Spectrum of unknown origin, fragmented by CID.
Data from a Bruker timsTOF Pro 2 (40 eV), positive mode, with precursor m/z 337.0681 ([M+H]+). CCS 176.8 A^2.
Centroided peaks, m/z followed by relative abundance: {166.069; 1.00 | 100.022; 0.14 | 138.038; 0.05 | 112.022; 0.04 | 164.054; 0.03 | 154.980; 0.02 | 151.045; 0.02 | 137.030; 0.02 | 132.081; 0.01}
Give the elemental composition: C15H16N2O3S2
Which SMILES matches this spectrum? c1cc(C(=O)NC2(c3nc(C)cs3)CCCC2)sc1C(=O)O
